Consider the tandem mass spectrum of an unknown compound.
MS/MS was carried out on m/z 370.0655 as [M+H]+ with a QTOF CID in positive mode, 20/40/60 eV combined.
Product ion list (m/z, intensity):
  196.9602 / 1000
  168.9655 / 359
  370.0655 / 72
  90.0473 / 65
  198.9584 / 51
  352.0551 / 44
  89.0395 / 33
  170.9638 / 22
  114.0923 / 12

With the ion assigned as [M+H]+, the free molecule has mass 370.0655 - 1.0073 = 369.0582.
Allowing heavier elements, C16H20BrNO4 fits at +1.8 ppm (RDBE 7).
How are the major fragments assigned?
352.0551 C16H19BrNO3+, loss of water (H2O)
196.9602 C8H6BrO+, loss of C8H15NO3
168.9655 C7H6Br+, loss of C9H15NO4
90.0473 C7H6+, loss of C9H15BrNO4
89.0395 C7H5+, loss of C9H16BrNO4
Fragments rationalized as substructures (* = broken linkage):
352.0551 *C(=O)CCN(C(=O)c1cccc(Br)c1C)C1CCOCC1
196.9602 *C(=O)c1cccc(Br)c1C
168.9655 *c1cccc(Br)c1C
90.0473 *c1cccc(*)c1C
So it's Cc1c(Br)cccc1C(=O)N(CCC(=O)O)C1CCOCC1, which fits C16H20BrNO4.
